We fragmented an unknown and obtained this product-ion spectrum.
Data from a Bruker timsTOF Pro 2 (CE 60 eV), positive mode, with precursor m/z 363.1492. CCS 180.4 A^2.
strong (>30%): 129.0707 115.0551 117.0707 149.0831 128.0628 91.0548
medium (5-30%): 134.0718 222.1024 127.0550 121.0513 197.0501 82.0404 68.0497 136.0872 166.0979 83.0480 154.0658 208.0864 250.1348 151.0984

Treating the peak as [M+H]+ leaves a neutral of 363.1492 - 1.0073 = 362.1419 Da.
How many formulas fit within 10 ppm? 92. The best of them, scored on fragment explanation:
C17H20ClFN6 -0.8 ppm, 100%
C15H16F2N8O +1.1 ppm, 100%
C17H22N4O3S +1.8 ppm, 100%
C12H17F3N8O2 -2.0 ppm, 100%
C18H15FN8 +4.3 ppm, 100%
Both C17H22N4O3S and C18H15FN8 annotate the same product ions, yet the formula is C17H22N4O3S (+1.8 ppm, RDBE 9).
Peak-by-peak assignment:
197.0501 C7H9N4OS+, loss of C10H14O2
149.0831 C7H9N4+, loss of C10H14O3S
134.0718 C7H8N3+, loss of C10H15NO3S
121.0513 C5H5N4+, loss of C12H18O3S
117.0707 C9H9+, loss of C8H14N4O3S
115.0551 C9H7+, loss of C8H16N4O3S
91.0548 C7H7+, loss of C10H16N4O3S; benzyl/tropylium
Interpreted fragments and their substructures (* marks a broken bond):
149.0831 *Cc1nc2n(n1)CCCC2N*
134.0718 *Cc1nc2n(n1)CCCC2*
117.0707 *C1Cc2ccccc2C1
115.0551 *C1Cc2ccccc2C1
Assigned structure COCc1nc2n(n1)CCCC2NS(=O)(=O)C1Cc2ccccc2C1; molecular formula C17H22N4O3S.
